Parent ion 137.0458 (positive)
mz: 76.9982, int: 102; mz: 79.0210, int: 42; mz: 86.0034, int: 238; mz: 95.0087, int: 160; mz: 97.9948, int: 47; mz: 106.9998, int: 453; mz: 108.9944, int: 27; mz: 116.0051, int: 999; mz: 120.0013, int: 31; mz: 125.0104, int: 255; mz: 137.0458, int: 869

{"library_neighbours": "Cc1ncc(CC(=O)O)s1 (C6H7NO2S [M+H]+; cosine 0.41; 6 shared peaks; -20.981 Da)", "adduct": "[M+H]+", "candidate_formulas": "C5H4N4O (+0.1 ppm), C5H12S2 (+3.5 ppm)", "formula": "C5H4N4O", "precursor_ion": "C5H5N4O+", "class": "Organoheterocyclic compounds > Imidazopyrimidines > Purines and purine derivatives", "np_class": "Alkaloids; Pseudoalkaloids", "name": "Hypoxanthine", "smiles": "c12[nH]cnc1[nH]cnc2=O", "reported_from": "Escherichia coli, Homo sapiens and 1 more", "instrument": "Orbitrap ID-X", "collision_energy": "NCE 20%"}
